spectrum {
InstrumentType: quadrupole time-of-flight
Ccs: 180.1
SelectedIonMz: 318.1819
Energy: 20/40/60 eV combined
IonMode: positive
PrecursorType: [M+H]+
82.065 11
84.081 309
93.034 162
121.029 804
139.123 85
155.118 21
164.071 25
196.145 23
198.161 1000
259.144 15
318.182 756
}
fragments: 198.161 C10H20N3O+; 139.123 C8H15N2+; 121.029 C7H5O2+; 93.034 C6H5O+; 84.081 C5H10N+
diagnostic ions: 84.081 = tetrahydropyridinium (piperidine type)
formula: C17H23N3O3
smiles: CN1CCCC(N2CCN(C(=O)c3ccc(O)cc3)CC2)C1=O
